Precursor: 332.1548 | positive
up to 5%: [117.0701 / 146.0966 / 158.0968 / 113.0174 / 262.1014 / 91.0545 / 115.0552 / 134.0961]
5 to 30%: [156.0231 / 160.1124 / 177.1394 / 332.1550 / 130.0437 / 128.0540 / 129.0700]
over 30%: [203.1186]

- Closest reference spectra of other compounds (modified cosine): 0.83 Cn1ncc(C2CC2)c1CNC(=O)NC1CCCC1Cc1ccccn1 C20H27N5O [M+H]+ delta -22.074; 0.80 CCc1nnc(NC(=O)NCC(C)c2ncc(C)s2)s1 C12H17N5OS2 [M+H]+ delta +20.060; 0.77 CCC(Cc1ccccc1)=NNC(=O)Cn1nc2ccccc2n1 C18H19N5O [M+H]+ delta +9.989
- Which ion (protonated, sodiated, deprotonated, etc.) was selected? [M+H]+
- Possible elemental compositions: C14H28Cl2FNO2 (-1.8 ppm), C10H20F3N5O4 (+2.4 ppm), C16H21N5OS (+2.5 ppm), C12H26FNO6S (+3.1 ppm), C15H20F3N3O2 (-9.8 ppm); 43 CHNOPSFCl formulas within 10 ppm
- Which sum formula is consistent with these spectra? C16H21N5OS
- What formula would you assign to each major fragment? 203.1186 C12H15N2O+, 177.1394 C11H17N2+, 160.1124 C11H14N+, 156.0231 C5H6N3OS+, 146.0966 C10H12N+, 130.0437 C4H8N3S+, 129.0700 C10H9+, 117.0701 C9H9+
- Hallmark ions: 91.0545 = benzyl/tropylium
- What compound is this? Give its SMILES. C1CN(C)C(c2ccccc2)C1NC(=O)Nc1nnc(CC)s1
- Which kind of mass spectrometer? Bruker timsTOF Pro 2
- Collision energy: stepped 20/40/60 eV
- Collision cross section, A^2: 183.0
